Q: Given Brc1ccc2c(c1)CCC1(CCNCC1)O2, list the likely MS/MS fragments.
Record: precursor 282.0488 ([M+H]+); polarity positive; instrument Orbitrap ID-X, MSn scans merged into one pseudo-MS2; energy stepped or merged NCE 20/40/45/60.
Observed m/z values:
peakList:
  - [184.9596, 100, "C7H6BrO+"]
  - [282.0489, 86, "C13H17BrNO+"]
  - [78.0463, 72, "C6H6+"]
  - [98.0963, 22, "C6H12N+"]
  - [106.0412, 14, "C7H6O+"]
  - [70.0650, 13, "C4H8N+"]
  - [56.0494, 9, "C3H6N+"]
  - [118.0411, 6, "C8H6O+"]
  - [156.9646, 6, "C6H6Br+"]
  - [95.0490, 6, "C6H7O+"]
  - [52.0307, 4, "C4H4+"]
  - [96.0806, 4, "C6H10N+"]
  - [77.0384, 4, "C6H5+"]
  - [82.0649, 4, "C5H8N+"]
  - [89.0384, 4, "C7H5+"]
  - [44.0494, 3, "C2H6N+"]
  - [90.0463, 3, "C7H6+"]
  - [51.0229, 3, "C4H3+"]
  - [42.0337, 2, "C2H4N+"]
